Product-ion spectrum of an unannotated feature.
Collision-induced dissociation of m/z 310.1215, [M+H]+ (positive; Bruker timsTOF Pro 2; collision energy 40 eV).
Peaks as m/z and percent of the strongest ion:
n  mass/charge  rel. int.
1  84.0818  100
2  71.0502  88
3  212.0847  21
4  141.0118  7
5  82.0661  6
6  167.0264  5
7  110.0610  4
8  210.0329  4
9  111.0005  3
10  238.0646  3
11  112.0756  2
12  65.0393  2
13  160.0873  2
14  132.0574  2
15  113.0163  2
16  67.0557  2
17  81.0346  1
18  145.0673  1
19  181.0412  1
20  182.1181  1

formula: C16H20ClNO3
smiles: O=C(C1CCCO1)N1CCC(Oc2ccccc2Cl)CC1
name: 4-(2-chlorophenoxy)-1-(oxolane-2-carbonyl)piperidine
